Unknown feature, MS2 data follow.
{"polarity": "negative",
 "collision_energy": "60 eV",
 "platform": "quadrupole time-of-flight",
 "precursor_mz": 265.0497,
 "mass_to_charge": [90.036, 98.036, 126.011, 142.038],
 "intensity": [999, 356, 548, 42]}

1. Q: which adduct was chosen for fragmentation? [M-H]-
2. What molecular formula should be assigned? C11H11ClN4O2
3. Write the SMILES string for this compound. Cn1ncn(CC(=O)Nc2ccccc2Cl)c1=O
